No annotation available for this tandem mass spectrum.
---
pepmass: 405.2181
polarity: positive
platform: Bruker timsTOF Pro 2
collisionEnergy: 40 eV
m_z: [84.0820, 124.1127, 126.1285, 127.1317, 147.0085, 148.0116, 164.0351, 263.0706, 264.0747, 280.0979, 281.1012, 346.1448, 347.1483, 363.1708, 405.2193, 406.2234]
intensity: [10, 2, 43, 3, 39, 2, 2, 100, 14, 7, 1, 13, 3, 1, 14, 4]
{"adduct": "[M+H]+", "formula": "C25H28N2O3", "smiles": "C1CC(NC(=O)c2cccc3c(=O)c(C)c(-c4ccccc4)oc23)CCN1C(C)C"}
